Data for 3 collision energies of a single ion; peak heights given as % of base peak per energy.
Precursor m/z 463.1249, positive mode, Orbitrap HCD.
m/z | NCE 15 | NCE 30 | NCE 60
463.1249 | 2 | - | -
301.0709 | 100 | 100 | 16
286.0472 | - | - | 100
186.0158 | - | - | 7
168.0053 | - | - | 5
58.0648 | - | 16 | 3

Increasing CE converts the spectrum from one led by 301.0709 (C16H13O6+) to one led by 286.0472 (C15H10O6+).
Question: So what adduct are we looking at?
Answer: [M+H]+
Question: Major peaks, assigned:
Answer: 301.0709 C16H13O6+, 286.0472 C15H10O6+
Question: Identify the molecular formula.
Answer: C22H22O11
Question: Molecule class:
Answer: Phenylpropanoids and polyketides > Flavonoids > Flavonoid glycosides
Question: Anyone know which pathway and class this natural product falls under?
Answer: Shikimates and Phenylpropanoids / Flavonoids / Flavones
Question: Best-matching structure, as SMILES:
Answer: c1c(OC2OC(CO)C(O)C(O)C2O)c(OC)c(O)c2c(=O)cc(-c3ccc(O)cc3)oc12
Question: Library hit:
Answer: Homoplantaginin
